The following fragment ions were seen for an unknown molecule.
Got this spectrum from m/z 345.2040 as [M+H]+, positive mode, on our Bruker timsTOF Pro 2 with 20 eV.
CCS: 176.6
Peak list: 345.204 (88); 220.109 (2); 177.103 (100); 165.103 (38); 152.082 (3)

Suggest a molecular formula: C17H24N6O2. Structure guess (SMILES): c1c(CCNC(=O)NCc2ccc(N3CCOCC3)nc2)cnn1C.
